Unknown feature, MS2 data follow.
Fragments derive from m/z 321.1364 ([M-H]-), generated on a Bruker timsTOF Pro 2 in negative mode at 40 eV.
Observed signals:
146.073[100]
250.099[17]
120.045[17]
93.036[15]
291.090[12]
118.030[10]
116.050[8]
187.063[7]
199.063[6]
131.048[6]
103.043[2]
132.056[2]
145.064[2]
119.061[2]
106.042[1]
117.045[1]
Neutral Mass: 322.1430
Precursor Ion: C18H17N4O2-
Fragments: 146.073 C8H8N3-, 120.045 C7H6NO-, 93.036 C6H5O-
Formula: C18H18N4O2
Rdbe: 12
Groups: amide, benzene ring, pyrazole, pyrimidine
Smiles: C1(NC(=O)c2cnc3cc(C)nn3c2C)CCOc2ccccc21
